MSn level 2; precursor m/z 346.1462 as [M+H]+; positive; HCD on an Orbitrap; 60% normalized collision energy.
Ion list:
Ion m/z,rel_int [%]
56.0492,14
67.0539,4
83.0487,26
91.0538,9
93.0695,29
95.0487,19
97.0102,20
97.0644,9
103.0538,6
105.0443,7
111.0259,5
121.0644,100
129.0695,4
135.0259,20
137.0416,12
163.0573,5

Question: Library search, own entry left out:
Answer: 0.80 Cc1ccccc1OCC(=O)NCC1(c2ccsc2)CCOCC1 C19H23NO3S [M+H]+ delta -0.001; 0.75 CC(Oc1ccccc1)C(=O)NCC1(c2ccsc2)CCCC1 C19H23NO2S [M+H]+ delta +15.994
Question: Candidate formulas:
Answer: C13H24N5O2PS (+0.3 ppm), C17H25F2NS2 (-2.1 ppm), C19H23NO3S (-2.7 ppm); 31 CHNOPSFCl formulas within 5 ppm
Question: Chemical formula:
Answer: C19H23NO3S
Question: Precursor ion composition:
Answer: C19H24NO3S+
Question: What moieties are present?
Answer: amide; benzene ring; thiophene
Question: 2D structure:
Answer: CC(Oc1ccccc1)C(=O)NCC1(c2cccs2)CCOCC1
